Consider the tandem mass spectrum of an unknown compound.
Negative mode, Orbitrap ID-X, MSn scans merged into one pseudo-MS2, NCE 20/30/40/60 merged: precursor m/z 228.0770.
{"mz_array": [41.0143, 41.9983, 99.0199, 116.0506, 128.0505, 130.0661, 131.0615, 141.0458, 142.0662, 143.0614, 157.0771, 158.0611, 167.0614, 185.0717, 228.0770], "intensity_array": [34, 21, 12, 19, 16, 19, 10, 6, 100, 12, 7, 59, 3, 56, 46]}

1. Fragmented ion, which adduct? [M-H]-
2. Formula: C12H11N3O2
3. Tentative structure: NC1=NC(=O)C(Cc2c[nH]c3ccccc23)O1
4. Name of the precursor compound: (5R)-2-imino-5-(1H-indol-3-ylmethyl)-5H-1,3-oxazol-4-ol
